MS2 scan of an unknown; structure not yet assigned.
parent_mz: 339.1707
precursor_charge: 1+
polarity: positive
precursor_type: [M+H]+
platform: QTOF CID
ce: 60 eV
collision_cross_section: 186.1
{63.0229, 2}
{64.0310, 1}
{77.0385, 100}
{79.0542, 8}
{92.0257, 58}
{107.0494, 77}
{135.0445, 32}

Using [M+H]+, the arithmetic 339.1707 - 1.0073 gives 338.1634 Da for M.
Elemental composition C20H22N2O3 (+1.1 ppm, RDBE 11), picked from 45 formulas within 10 ppm.
Formulas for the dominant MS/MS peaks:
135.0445 C8H7O2+, loss of C12H16N2O; methylenedioxybenzyl or methoxybenzoyl
107.0494 C7H7O+, loss of C13H16N2O2
92.0257 C6H4O+, loss of C14H19N2O2
79.0542 C6H7+, loss of C14H16N2O3
77.0385 C6H5+, loss of C14H18N2O3; phenyl
Spectrum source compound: COc1cccc(C(=O)N2CCC(C(=O)Nc3ccccc3)CC2)c1, C20H22N2O3.
